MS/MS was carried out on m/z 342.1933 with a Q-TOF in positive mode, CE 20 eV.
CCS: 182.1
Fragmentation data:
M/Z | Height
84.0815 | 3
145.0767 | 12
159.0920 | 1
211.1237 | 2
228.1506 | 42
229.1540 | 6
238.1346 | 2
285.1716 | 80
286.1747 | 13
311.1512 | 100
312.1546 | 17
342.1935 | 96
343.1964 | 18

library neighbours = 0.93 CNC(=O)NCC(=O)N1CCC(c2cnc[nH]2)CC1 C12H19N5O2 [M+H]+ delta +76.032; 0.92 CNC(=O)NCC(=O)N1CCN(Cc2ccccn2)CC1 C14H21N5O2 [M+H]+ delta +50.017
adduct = [M+H]+
formula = C18H23N5O2
fragments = 311.1512 C17H19N4O2+, 285.1716 C16H21N4O+, 228.1506 C14H18N3+, 145.0767 C9H9N2+, 84.0815 C5H10N+
diagnostic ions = 84.0815 = tetrahydropyridinium (piperidine type)
name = 3-methyl-1-{2-oxo-2-[2-(4-phenyl-1H-imidazol-2-yl)piperidin-1-yl]ethyl}urea
smiles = CNC(=O)NCC(=O)N1CCCCC1c1nc(-c2ccccc2)c[nH]1
